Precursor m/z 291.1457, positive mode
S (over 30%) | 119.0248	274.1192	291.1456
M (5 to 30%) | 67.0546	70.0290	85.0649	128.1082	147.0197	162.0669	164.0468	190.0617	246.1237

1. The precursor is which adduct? [M+H]+
2. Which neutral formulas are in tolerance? C14H18N4O3 (+1.8 ppm), C8H19N8O2P (+5.4 ppm), C13H22O7 (+6.4 ppm), C12H15FN8 (-6.7 ppm); 18 CHNOPSFCl formulas within 10 ppm
3. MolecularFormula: C14H18N4O3
4. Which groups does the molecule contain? amide, urea, pyridine
5. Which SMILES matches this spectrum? NC(=O)c1ccc(NC(=O)N2CCOCC3(CC3)C2)cn1
6. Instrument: Bruker timsTOF Pro 2
7. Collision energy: 20/40/60 eV combined
8. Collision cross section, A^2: 171.7
